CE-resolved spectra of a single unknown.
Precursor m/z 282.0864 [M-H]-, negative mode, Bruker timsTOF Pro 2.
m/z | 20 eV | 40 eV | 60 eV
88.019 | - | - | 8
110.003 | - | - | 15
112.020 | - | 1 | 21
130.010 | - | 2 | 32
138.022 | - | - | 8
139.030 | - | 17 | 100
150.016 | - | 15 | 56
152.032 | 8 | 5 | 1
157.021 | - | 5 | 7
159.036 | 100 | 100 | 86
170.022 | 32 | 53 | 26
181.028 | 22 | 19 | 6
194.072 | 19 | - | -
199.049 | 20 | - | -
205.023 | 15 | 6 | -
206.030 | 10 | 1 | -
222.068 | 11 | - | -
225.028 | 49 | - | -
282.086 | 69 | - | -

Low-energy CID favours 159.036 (C9H4FN2-), whereas high-energy CID favours 139.030 (C9H3N2-).
Formula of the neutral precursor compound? C13H12F3N3O
Which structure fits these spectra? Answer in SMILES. C=CCNC(=O)CNc1ccc(C(F)(F)F)c(C#N)c1
Exam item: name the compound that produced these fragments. 2-{[3-cyano-4-(trifluoromethyl)phenyl]amino}-N-(prop-2-en-1-yl)acetamide
